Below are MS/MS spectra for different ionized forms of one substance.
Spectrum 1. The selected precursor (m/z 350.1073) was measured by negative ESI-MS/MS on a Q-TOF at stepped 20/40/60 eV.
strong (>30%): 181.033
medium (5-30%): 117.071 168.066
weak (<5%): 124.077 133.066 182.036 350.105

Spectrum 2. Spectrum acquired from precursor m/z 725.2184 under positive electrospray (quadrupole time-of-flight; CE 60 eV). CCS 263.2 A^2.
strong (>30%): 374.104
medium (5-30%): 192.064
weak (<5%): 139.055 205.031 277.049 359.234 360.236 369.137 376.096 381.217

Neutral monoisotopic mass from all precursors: 351.1146 from 350.1073 as [M-H]-, 351.1146 from 725.2184 as [2M+Na]+.
{"formula": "C17H21NO5S", "fragments": "from the [2M+Na]+ precursor, 374.104 C17H21NNaO5S+, 192.064 C8H11NNaO3+", "smiles": "O=C(O)C1CCCN1C(=O)CCS(=O)(=O)c1ccc2c(c1)CCC2"}
